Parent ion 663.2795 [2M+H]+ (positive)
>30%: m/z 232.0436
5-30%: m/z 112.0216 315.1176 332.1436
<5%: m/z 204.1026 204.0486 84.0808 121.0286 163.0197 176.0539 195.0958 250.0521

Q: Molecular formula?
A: C17H21N3O2S
Q: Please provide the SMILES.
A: Cc1nc(COc2cccc(C(=O)N3CCCC(N)C3)c2)cs1
Q: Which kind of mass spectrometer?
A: Bruker timsTOF Pro 2
Q: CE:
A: 60 eV
Q: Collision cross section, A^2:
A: 252.7
